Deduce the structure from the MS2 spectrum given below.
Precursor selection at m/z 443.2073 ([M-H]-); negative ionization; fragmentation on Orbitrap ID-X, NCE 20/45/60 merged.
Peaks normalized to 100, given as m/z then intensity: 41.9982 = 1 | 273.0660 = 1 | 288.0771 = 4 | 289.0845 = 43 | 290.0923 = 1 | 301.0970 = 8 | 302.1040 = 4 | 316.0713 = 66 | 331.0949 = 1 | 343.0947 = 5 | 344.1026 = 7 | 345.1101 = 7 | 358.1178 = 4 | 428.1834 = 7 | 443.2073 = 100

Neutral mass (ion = [M-H]-): 443.2073 + 1.0073 = 444.2146 Da.
How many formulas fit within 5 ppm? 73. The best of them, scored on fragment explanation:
C14H28F4N10S -2.1 ppm, 79%
C23H32ClF3N2O -2.1 ppm, 63%
C18H38ClN2O6P -2.3 ppm, 62%
C26H28N4O3 -3.5 ppm, 100%
Checked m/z 41.9982 again - fits CNO- under C26H28N4O3, nothing fits under C14H28F4N10S.
Note: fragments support C26H28N4O3 best. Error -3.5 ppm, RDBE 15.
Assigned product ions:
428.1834 C25H24N4O3-, loss of a methyl radical (CH3)
358.1178 C21H16N3O3-, loss of piperidine (C5H11N)
345.1101 C20H15N3O3-, loss of C6H12N
344.1026 C20H14N3O3-, loss of C6H13N
343.0947 C20H13N3O3-, loss of C6H14N
316.0713 C18H10N3O3-, loss of C8H17N
302.1040 C19H14N2O2-, loss of C7H13N2O
301.0970 C19H13N2O2-, loss of C7H14N2O
288.0771 C17H10N3O2-, loss of C9H17NO
Cleaved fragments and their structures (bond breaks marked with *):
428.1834 *Oc1ccc2[nH]cc(C=C3C(=O)Nc4ccc(NC(=O)CCN5CCCCC5)cc43)c2c1
358.1178 *CCC(=O)Nc1ccc2c(c1)C(=Cc1c[nH]c3ccc(OC)cc13)C(=O)N2
345.1101 *CC(=O)Nc1ccc2c(c1)C(=Cc1c[nH]c3ccc(OC)cc13)C(=O)N2
344.1026 *CC(=O)Nc1ccc2c(c1)C(=Cc1c[nH]c3ccc(OC)cc13)C(=O)N2
Final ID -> c12cc(NC(=O)CCN3CCCCC3)ccc1NC(=O)C2=Cc1c[nH]c2ccc(OC)cc12 | C26H28N4O3
